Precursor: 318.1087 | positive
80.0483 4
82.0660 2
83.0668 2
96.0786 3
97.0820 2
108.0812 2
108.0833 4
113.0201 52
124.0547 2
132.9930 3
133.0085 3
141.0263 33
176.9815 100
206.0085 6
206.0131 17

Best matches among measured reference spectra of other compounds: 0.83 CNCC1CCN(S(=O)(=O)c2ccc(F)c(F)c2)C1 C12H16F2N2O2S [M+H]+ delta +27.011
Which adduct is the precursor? [M+NH4]+
What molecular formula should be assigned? C13H14F2N2O2S
Label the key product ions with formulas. 206.0085 C7H6F2NO2S+, 176.9815 C6H3F2O2S+, 113.0201 C6H3F2+, 80.0483 C5H6N+
The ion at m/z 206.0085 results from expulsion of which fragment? C6H12N2
Propose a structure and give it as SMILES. N#CCCN(CC1CC1)S(=O)(=O)c1cccc(F)c1F
MS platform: Bruker timsTOF Pro 2
Energy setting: 40 eV
Collision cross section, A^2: 168.0
